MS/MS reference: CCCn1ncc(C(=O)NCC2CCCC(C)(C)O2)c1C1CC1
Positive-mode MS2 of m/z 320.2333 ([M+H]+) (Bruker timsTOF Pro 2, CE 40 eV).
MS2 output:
ProductMz  intensity
80.0496    14
107.0608   50
135.0560   21
149.1081   100
177.1031   67
Ion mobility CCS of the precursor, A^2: 181.3
